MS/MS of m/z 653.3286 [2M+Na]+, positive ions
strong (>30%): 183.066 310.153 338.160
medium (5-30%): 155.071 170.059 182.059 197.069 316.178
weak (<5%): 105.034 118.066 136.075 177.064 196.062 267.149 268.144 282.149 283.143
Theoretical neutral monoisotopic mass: 315.1695
Assigned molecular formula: C16H21N5O2
Q: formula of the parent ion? C32H42N10NaO4+
Structural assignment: CN(Cc1nnn(CCC2CCCO2)n1)C(=O)c1ccccc1
Instrument: Bruker timsTOF Pro 2
Energy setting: 60 eV
Collision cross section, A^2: 249.1
